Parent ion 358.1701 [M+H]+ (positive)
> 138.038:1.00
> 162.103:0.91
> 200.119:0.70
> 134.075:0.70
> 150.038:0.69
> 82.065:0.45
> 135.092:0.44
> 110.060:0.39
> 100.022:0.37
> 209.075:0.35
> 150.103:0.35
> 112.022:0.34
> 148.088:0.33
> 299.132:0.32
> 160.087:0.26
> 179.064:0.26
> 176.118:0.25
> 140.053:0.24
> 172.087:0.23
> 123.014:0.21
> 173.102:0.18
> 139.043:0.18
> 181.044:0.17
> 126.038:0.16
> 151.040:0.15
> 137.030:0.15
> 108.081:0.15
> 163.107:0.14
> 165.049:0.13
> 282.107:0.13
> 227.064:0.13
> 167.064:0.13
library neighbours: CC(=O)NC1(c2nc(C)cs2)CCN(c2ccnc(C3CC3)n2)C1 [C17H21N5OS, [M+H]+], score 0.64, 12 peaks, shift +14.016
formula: C18H23N5OS
fragments: 200.119 C12H14N3+; 162.103 C9H12N3+; 150.038 C8H8NS+; 138.038 C7H8NS+; 135.092 C8H11N2+; 110.060 C6H8NO+; 100.022 C4H6NS+; 82.065 C5H8N+
groups: amide; pyrrolidine; thiazole; pyrimidine
smiles: CC(=O)NC1(c2nc(C)cs2)CCN(c2ncnc3c2CCCC3)C1
name: N-[3-(4-methyl-1,3-thiazol-2-yl)-1-(5,6,7,8-tetrahydroquinazolin-4-yl)pyrrolidin-3-yl]acetamide
instrument: Bruker timsTOF Pro 2
collision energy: 60 eV
ccs: 186.3
